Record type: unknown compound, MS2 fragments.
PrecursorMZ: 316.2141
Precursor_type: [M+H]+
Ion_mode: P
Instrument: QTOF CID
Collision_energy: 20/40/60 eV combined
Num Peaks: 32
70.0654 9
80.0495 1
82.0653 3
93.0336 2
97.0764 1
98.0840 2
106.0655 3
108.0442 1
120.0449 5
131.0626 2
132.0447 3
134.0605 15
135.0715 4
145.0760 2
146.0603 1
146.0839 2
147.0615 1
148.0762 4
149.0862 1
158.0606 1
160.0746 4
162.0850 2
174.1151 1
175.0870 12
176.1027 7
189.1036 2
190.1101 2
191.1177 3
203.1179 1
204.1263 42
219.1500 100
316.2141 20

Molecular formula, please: C17H25N5O. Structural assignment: CCOc1ccccc1N1CCN(Cc2nnc(C)n2C)CC1. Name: 1-[(4,5-dimethyl-4H-1,2,4-triazol-3-yl)methyl]-4-(2-ethoxyphenyl)piperazine.
